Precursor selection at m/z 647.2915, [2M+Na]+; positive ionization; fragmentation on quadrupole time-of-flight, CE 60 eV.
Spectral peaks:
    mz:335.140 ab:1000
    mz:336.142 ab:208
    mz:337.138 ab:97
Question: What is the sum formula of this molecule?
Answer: C15H24N2O3S
Question: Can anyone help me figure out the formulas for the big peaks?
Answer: 335.140 C15H24N2NaO3S+
